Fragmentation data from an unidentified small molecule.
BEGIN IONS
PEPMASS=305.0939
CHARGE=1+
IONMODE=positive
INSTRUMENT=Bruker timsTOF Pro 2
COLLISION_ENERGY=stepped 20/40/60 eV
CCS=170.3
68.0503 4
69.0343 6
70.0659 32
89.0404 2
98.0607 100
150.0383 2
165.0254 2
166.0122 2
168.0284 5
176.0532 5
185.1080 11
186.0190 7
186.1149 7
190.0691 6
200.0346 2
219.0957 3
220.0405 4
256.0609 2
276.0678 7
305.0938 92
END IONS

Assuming [M+H]+, what neutral mass results? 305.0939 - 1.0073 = 304.0866 Da.
Only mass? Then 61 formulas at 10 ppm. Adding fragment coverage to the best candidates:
C8H13FN8O2S 0.0 ppm, 98%
C13H15F3N2OS +3.0 ppm, 100%
C9H14FN6O3P +5.7 ppm, 99%
Explained-intensity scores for C13H15F3N2OS and C9H14FN6O3P are indistinguishable; the molecular formula is C13H15F3N2OS (+3.0 ppm, RDBE 6).
Major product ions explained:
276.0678 C12H13F3NOS+, loss of CH3N
186.1149 C12H14N2+, loss of CH2F3OS
98.0607 C5H8NO+, loss of C8H8F3NS
70.0659 C4H8N+, loss of C9H8F3NOS; pyrrolinium (proline/pyrrolidine immonium)
69.0343 C4H5O+, loss of C9H11F3N2S
Fragment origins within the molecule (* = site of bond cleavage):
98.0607 *C(=O)C1CCNC1
70.0659 *C1CCNC1
Formula C13H15F3N2OS - structure Cc1ccc(NC(=O)C2CCNC2)c(SC(F)(F)F)c1.
